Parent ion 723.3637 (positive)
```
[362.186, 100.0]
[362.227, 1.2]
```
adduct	[2M+H]+
formula	C22H23N3O2
instrument	Bruker timsTOF Pro 2
collision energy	20 eV
ccs	286.7
